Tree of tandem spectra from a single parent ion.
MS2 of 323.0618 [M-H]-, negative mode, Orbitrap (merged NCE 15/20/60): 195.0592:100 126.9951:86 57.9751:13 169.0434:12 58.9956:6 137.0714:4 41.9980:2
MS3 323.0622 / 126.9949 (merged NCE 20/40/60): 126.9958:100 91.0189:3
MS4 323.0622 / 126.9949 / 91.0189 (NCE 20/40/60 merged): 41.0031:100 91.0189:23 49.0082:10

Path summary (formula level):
C15H16ClN2O2S-, minus C9H12N2OS gives C6H4ClO-, minus ClH gives C6H3O-
- Molecular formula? C15H17ClN2O2S
- Any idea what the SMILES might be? O=c1cc(CCC)[nH]c(SCCOc2ccc(Cl)cc2)n1
